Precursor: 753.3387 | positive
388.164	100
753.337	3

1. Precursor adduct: [2M+Na]+
2. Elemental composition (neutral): C21H23N3O3
3. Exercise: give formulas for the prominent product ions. 388.164 C21H23N3NaO3+
4. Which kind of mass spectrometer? Bruker timsTOF Pro 2
5. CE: 20 eV
6. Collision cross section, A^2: 277.4
